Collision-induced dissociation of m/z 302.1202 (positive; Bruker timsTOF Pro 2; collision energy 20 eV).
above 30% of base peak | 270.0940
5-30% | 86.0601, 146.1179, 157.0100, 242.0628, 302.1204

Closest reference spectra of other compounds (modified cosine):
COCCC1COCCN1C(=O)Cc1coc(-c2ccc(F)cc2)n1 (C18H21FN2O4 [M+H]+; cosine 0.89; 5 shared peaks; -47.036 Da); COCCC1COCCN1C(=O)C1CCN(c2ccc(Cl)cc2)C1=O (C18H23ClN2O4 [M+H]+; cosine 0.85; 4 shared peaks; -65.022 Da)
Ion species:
[M+H]+
Formula:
C14H17F2NO4
Parent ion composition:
C14H18F2NO4+
Losses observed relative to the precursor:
CH4O (methanol) to 270.0940
functional_groups:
amide, phenol, methoxy, benzene ring, morpholine, aryl fluoride
Which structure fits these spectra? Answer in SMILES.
COCCC1COCCN1C(=O)c1ccc(O)c(F)c1F
